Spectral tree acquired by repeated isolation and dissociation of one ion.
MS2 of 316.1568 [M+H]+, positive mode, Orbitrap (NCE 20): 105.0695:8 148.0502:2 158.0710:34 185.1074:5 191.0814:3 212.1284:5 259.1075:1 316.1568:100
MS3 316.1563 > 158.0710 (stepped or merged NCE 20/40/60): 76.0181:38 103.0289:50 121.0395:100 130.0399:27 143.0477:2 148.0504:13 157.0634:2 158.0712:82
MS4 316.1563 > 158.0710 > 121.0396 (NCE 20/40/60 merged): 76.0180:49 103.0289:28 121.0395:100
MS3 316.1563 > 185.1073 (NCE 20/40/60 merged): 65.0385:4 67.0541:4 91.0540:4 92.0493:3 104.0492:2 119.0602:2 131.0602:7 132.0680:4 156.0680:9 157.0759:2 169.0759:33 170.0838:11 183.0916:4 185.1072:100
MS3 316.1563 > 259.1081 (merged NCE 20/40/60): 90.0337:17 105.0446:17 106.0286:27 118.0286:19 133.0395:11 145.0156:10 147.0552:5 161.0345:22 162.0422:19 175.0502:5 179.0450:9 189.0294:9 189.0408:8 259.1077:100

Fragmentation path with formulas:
C19H18N5+ -(C10H10N2)-> C9H8N3+
C19H18N5+ -(C7H5N3)-> C12H13N2+
1. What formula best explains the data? C19H17N5
2. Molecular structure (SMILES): N#Cc1ccnc(N2CC(n3c(C4CC4)nc4ccccc43)C2)c1
